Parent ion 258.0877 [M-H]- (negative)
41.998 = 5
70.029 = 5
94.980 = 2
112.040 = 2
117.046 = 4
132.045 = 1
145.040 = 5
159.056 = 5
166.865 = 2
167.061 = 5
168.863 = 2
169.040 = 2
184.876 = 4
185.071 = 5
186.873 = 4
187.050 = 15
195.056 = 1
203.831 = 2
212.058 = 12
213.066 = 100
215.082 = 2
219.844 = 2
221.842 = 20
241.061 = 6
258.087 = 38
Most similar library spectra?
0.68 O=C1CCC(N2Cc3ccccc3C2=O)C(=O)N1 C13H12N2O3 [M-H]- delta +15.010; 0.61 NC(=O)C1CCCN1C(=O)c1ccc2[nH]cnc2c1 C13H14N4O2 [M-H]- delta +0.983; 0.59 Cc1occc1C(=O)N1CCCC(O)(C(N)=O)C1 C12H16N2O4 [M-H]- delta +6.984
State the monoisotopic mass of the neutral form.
259.0957
Predicted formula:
C13H13N3O3
Key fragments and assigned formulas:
241.061 C13H9N2O3-, 213.066 C12H9N2O2-, 212.058 C12H8N2O2-, 187.050 C10H7N2O2-, 41.998 CNO-
To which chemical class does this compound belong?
Isoindoles and derivatives / Isoindolines
Putative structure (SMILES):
O=C1CCC(N2Cc3c(N)cccc3C2=O)C(=O)N1
Common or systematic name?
Lenalidomide
MS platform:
Orbitrap ID-X, MSn scans merged into one pseudo-MS2
Energy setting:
merged NCE 20/30/40/60
